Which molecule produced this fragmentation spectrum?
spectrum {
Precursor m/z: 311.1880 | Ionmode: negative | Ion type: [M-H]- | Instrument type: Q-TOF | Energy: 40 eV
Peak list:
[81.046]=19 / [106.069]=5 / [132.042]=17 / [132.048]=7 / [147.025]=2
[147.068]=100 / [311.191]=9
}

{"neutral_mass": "312.1950", "fragments": "132.048 C8H6NO-; 81.046 C4H5N2-", "formula": "C18H24N4O", "smiles": "CC(=O)Nc1ccc(CN2CCCC(n3cc(C)cn3)C2)cc1"}
